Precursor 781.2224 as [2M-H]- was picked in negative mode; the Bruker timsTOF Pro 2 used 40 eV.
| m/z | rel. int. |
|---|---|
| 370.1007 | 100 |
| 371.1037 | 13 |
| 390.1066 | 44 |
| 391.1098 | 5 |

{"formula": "C19H16F3N3O3", "smiles": "O=C(Nc1ccc2[nH]c(C3CCCO3)nc2c1)c1cc(O)ccc1C(F)(F)F", "name": "5-hydroxy-N-[2-(oxolan-2-yl)-1H-1,3-benzodiazol-5-yl]-2-(trifluoromethyl)benzamide"}
